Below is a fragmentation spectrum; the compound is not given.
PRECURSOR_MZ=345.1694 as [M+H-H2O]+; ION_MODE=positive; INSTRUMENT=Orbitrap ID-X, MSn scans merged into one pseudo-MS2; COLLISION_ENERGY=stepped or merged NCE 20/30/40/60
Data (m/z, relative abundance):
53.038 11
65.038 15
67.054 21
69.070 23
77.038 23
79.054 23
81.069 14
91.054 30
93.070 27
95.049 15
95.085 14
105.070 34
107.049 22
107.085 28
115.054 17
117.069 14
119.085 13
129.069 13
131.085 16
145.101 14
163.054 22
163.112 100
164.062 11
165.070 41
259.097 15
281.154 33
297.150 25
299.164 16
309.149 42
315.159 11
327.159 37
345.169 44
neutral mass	362.1729
precursor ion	C20H25O5+
fragments	327.159 C20H23O4+; 309.149 C20H21O3+; 281.154 C19H21O2+; 163.112 C11H15O+; 105.070 C8H9+
neutral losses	H2O (water) to 327.159; H4O2 (two waters) to 309.149
formula	C20H26O6
rdbe	8
class	Lipids and lipid-like molecules > Prenol lipids
np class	Terpenoids / Diterpenoids
groups	lactone; ketone; alcohol
smiles	C=C1C(=O)C23CC1CC(O)C2C12COC(O)C1C(C)(C)CCC2OC3=O
name	Nodosin
